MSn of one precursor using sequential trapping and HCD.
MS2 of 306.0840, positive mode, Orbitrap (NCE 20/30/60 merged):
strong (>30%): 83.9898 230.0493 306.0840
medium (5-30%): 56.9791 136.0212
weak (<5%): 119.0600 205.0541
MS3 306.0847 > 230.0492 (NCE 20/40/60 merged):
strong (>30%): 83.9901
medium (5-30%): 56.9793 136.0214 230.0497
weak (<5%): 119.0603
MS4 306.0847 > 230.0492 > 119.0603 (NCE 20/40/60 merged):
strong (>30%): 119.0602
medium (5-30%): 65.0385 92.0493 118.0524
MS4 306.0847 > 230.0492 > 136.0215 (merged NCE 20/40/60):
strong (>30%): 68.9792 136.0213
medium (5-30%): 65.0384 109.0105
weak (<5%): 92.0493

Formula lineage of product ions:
C13H16N5S2+ -(C3H8S)-> C10H8N5S+
{"adduct": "[M+H]+", "formula": "C13H15N5S2", "smiles": "CCCSCc1nnc2sc(-c3ccc(C)nc3)nn12"}
